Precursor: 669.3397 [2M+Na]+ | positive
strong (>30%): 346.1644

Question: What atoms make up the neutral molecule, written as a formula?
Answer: C18H21N5O
Question: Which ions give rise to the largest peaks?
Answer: 346.1644 C18H21N5NaO+
Question: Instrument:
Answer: Bruker timsTOF Pro 2
Question: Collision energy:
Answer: 40 eV
Question: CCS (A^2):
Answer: 252.6
